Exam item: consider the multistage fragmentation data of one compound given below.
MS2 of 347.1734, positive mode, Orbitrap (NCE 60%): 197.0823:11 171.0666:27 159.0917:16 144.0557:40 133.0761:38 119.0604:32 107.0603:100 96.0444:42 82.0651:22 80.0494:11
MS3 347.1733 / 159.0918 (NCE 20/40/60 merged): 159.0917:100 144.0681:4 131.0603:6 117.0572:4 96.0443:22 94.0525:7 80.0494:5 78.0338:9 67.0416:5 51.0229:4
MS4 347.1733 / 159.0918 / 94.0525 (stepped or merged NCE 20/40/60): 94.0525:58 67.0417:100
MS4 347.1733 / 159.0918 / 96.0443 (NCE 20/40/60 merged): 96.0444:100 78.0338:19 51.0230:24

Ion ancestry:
C18H19N8+, minus C8H8N6 gives C10H11N2+, minus C5H5 gives C5H6N2+
Adduct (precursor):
[M+H]+
Which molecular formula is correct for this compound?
C18H18N8
Structure, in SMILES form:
c1ccc(NCC2CCN(c3nc4ccccc4n4nnnc34)C2)nc1
